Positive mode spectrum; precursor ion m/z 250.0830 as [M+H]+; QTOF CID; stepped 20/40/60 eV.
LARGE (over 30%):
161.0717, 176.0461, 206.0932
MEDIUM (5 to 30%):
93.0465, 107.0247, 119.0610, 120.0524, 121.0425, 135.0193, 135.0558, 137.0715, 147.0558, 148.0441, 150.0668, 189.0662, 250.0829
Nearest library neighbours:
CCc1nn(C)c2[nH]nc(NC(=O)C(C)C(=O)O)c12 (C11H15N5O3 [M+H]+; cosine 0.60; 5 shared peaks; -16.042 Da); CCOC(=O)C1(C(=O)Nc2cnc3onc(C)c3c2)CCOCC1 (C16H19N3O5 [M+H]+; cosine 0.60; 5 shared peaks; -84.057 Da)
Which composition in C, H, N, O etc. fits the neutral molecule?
C11H11N3O4
Proposed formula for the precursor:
C11H12N3O4+
Label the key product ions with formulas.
206.0932 C10H12N3O2+; 189.0662 C10H9N2O2+; 176.0461 C8H6N3O2+; 150.0668 C7H8N3O+; 135.0558 C7H7N2O+; 93.0465 C5H5N2+
Functional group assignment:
carboxylic acid; amide; pyridine
Top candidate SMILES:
Cc1noc2ncc(NC(=O)C(C)C(=O)O)cc12
What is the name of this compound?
2-methyl-2-({3-methyl-[1,2]oxazolo[5,4-b]pyridin-5-yl}carbamoyl)acetic acid
